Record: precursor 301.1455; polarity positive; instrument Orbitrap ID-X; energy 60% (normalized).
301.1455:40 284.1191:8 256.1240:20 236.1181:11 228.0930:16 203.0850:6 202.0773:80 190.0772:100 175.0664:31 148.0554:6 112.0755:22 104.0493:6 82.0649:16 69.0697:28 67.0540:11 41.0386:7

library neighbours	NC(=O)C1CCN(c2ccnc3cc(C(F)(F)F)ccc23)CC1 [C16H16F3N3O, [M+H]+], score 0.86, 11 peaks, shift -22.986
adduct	[M+H]+
formula	C16H17FN4O
smiles	O=C(Nc1ncnc(-c2ccccc2)c1F)C1CCNCC1
name	N-(5-Fluoro-6-phenylpyrimidin-4-yl)piperidine-4-carboxamide
